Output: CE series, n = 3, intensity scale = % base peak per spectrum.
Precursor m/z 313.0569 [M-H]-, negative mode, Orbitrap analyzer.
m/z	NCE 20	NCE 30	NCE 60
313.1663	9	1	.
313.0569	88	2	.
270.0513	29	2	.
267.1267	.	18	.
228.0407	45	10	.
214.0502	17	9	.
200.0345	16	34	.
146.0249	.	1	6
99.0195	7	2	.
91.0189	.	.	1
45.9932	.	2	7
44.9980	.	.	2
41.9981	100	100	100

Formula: C14H10N4O5
Class: Imidazolidines
Smiles: O=C1CN(N=Cc2ccc(-c3ccc([N+](=O)[O-])cc3)o2)C(=O)N1
Name: dantrolene
